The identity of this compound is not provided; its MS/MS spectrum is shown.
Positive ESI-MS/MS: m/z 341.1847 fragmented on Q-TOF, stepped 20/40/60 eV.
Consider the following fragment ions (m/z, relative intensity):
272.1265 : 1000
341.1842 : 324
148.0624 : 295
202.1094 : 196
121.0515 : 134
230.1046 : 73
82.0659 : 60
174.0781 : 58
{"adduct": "[M+H]+", "formula": "C16H20N8O", "name": "1-[5-(1-{[1,2,4]triazolo[4,3-b]pyridazin-6-yl}piperidin-4-yl)-1,2,4-oxadiazol-3-yl]cyclobutan-1-amine", "smiles": "NC1(c2noc(C3CCN(c4ccc5nncn5n4)CC3)n2)CCC1"}
